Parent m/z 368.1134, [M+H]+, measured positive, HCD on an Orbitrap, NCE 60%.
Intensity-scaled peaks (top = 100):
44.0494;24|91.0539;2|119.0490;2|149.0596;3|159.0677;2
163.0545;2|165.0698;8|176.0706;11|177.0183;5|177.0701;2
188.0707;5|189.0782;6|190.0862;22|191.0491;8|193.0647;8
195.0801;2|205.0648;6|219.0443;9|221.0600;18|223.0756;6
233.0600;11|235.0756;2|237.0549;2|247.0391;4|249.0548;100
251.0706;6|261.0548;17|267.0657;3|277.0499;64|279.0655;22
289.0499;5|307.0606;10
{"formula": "C20H17NO6", "groups": "lactone; tertiary amine; benzene ring", "smiles": "CN1CCc2cc3c(cc2C1C1OC(=O)c2c1ccc1c2OCO1)OCO3", "name": "bicuculline"}
